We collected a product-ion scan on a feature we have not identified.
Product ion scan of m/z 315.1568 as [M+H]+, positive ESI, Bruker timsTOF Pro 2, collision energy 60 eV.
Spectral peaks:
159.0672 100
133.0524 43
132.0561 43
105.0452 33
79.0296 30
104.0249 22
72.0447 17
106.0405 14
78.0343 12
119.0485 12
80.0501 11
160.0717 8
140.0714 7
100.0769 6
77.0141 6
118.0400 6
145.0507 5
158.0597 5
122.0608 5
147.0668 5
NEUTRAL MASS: 314.1491
FRAGMENTS: 159.0672 C8H7N4+; 133.0524 C6H5N4+; 132.0561 C7H6N3+
FORMULA: C15H18N6O2
GROUPS: amide, lactam, nitrile
SMILES: CN(C)C(=O)C1CC(=O)N(C2CN(c3nccnc3C#N)C2)C1
